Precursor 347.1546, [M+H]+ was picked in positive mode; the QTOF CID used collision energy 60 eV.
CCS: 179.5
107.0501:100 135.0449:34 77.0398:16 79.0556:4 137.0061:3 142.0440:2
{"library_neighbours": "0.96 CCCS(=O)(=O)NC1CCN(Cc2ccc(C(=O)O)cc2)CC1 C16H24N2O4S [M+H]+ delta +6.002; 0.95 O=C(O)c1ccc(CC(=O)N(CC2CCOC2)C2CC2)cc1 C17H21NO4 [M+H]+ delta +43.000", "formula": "C17H22N4O2S", "fragments": "135.0449 C8H7O2+, 107.0501 C7H7O+, 77.0398 C6H5+", "diagnostic_ions": "77.0398 = phenyl", "groups": "carboxylic acid, tertiary amine, benzene ring", "smiles": "OC(=O)c1ccc(CN2CCCN(c3nc(CC)ns3)CC2)cc1", "name": "4-{[4-(3-ethyl-1,2,4-thiadiazol-5-yl)-1,4-diazepan-1-yl]methyl}benzoic acid"}
